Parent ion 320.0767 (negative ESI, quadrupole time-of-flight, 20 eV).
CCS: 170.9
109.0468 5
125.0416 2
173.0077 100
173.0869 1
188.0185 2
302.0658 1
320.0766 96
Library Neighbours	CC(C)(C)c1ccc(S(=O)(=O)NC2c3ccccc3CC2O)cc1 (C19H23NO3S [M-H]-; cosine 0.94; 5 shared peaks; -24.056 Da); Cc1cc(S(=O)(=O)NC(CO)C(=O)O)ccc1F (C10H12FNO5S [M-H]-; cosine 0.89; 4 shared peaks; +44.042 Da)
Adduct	[M-H]-
Candidate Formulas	C10H15F4NO6 (+1.3 ppm), C16H16FNO3S (+1.5 ppm), C14H18F3NS2 (+2.2 ppm), C9H20ClNO9 (+4.1 ppm); 67 CHNOPSFCl formulas within 10 ppm
Formula	C16H16FNO3S
Smiles	Cc1cc(F)cc(S(=O)(=O)NC2c3ccccc3CC2O)c1
